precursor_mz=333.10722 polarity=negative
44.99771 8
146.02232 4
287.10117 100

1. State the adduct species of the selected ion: [M+HCOO]-
2. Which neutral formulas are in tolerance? C8H13FN8O3 (-1.6 ppm), C13H15F3N2O2 (+1.6 ppm), C16H17FN2S (-2.2 ppm), C11H12N8O2 (+2.4 ppm), C12H20ClF3O2 (-4.8 ppm); 18 CHNOPSFCl formulas within 5 ppm
3. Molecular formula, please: C13H15F3N2O2
4. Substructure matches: amide, pyridine, trifluoromethyl
5. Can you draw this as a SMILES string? O=C(NCC1CCCOC1)c1ccc(C(F)(F)F)nc1
6. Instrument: Orbitrap ID-X
7. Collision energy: NCE 20
